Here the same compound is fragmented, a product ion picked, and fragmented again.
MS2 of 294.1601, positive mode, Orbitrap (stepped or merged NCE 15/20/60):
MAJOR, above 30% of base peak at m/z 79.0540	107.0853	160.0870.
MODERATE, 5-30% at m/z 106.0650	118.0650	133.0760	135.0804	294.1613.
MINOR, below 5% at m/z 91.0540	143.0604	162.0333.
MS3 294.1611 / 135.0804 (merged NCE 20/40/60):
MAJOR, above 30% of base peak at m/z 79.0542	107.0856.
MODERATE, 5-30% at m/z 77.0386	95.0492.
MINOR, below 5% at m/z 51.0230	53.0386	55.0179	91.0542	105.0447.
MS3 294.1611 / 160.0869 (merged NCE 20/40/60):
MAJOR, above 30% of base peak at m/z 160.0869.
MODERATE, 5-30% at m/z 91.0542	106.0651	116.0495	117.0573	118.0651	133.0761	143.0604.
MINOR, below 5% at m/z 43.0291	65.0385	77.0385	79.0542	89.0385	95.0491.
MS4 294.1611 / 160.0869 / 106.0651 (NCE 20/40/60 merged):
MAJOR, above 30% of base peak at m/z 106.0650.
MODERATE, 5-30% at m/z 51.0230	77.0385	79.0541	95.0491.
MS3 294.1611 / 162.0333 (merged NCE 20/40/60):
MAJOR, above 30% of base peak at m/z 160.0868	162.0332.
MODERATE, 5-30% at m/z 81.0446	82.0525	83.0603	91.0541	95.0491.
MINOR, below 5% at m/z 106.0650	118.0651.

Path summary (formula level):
C18H20N3O+, minus C9H9N3 gives C9H11O+
C18H20N3O+, minus C9H10O gives C9H10N3+, minus C2H2N2 gives C7H8N+
- which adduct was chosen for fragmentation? [M+H]+
- Predicted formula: C18H19N3O
- Output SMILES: O=C(Nc1[nH]ncc1-c1ccccc1)C1CC2C=CC1CC2
- Compound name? rac-(1R,2R,4R)-N-(4-phenyl-1H-pyrazol-5-yl)bicyclo[2.2.2]oct-5-ene-2-carboxamide
